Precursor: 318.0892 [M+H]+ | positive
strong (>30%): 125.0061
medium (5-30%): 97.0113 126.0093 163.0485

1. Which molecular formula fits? C13H14F3N3OS
2. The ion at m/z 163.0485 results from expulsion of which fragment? C7H9NOS
3. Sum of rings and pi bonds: 7
4. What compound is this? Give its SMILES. Cc1ccsc1C(=O)N(C)Cc1nccn1CC(F)(F)F
5. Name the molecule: N,3-dimethyl-N-{[1-(2,2,2-trifluoroethyl)-1H-imidazol-2-yl]methyl}thiophene-2-carboxamide
6. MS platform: Bruker timsTOF Pro 2
7. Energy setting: 60 eV
8. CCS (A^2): 166.4
